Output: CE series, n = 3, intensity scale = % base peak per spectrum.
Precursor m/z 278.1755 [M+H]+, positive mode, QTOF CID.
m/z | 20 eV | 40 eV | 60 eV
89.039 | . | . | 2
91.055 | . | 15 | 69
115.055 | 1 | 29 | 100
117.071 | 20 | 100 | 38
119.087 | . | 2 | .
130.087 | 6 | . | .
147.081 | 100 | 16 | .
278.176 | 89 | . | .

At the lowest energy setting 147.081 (C10H11O+) is the base peak; at the highest, 115.055 (C9H7+) is.
Fragments: 147.081 C10H11O+, 117.071 C9H9+, 115.055 C9H7+, 91.055 C7H7+
Formula: C16H23NO3
Smiles: CC1COC(CO)CN1Cc1cccc2c1CCOC2
